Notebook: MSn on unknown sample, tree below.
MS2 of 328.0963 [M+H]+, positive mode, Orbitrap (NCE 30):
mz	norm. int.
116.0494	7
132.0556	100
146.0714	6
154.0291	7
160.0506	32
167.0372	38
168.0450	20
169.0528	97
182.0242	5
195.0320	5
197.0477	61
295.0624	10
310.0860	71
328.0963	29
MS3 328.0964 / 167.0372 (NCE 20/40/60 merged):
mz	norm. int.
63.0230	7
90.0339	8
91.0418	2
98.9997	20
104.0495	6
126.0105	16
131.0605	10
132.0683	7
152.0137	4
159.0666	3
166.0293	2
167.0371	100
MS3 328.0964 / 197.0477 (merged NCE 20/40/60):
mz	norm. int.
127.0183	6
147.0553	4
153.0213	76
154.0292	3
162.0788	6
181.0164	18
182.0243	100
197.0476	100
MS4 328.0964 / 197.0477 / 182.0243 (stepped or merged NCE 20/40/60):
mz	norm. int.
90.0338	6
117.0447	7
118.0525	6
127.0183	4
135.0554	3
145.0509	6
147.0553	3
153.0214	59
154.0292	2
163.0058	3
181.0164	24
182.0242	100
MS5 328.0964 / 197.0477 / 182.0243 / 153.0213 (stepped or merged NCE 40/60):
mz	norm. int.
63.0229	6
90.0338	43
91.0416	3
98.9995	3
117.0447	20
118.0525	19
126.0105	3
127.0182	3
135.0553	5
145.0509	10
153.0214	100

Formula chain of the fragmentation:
C16H15ClN5O+, minus C8H7N3O gives C8H8ClN2+
C16H15ClN5O+, minus C7H5N3 gives C9H10ClN2O+, minus CH3 gives C8H7ClN2O+, minus CHO gives C7H6ClN2+
FORMULA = C16H14ClN5O
SMILES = CN(C)c1c(Cl)cccc1NC(=O)c1nnc2ccccc2n1
